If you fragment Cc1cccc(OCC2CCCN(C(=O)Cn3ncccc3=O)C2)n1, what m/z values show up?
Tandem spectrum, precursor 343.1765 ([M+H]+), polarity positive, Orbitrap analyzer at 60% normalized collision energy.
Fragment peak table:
intense, over 30%:
137.034 [C6H5N2O2+] 109.039 [C5H5N2O+] 98.096 [C6H12N+] 97.039 [C4H5N2O+]
moderate, 5 to 30%:
127.050 81.044 [C4H5N2+] 44.049 [C2H6N+]
faint, up to 5%:
110.060 [C6H8NO+]
